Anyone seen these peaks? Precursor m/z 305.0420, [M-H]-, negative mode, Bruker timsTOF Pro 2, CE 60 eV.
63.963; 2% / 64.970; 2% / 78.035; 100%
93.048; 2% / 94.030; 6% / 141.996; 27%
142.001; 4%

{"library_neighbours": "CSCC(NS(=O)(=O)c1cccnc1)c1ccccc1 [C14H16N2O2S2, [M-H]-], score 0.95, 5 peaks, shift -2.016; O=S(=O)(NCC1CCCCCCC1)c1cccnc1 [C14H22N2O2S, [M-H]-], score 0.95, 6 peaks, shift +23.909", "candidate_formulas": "C11H12F2N2O4S (+2.3 ppm), C14H11FN2O3S (+6.0 ppm), C10H10N8S2 (+7.5 ppm), C9H18Cl2FN2O2P (+8.4 ppm); 79 CHNOPSFCl formulas within 10 ppm", "formula": "C11H12F2N2O4S", "smiles": "O=C(O)c1ccc(S(=O)(=O)NCCC2CC2(F)F)cn1"}
